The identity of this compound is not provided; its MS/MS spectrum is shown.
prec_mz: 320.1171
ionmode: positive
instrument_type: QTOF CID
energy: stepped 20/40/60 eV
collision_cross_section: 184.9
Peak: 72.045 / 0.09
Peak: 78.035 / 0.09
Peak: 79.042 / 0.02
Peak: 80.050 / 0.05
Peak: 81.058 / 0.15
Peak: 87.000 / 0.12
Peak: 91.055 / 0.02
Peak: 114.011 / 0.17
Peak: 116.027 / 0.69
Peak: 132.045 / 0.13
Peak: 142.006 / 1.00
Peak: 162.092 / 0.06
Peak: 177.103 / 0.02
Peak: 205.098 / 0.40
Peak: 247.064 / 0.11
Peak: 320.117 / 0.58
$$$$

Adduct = [M+H]+
Neutral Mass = 319.1088
Precursor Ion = C16H19ClN3O2+
Fragments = 247.064 C13H12ClN2O+, 205.098 C11H13N2O2+, 142.006 C6H5ClNO+, 132.045 C8H6NO+, 116.027 C5H7ClN+, 114.011 C5H5ClN+, 81.058 C5H7N+, 72.045 C3H6NO+
Formula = C16H18ClN3O2
Rdbe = 9
Smiles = CN(C)C(=O)Cc1ccc(NC(=O)c2cc(Cl)cn2C)cc1
